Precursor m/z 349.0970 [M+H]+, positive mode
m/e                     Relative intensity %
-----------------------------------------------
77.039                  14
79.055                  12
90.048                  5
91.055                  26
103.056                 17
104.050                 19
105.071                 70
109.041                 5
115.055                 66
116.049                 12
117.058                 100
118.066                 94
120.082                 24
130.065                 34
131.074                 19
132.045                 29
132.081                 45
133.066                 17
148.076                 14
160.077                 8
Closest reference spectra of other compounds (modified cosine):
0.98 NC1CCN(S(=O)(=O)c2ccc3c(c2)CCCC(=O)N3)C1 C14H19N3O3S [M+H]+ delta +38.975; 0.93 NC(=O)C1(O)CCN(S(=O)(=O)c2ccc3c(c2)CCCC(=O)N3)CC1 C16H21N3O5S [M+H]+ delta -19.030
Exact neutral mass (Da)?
348.0892
What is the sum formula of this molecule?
C15H16N4O4S
Output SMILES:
C1CC(=O)Nc2ccc(S(=O)(=O)Nc3nnc(C4CC4)o3)cc2C1
MS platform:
Bruker timsTOF Pro 2
Which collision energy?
60 eV
Collision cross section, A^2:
186.8
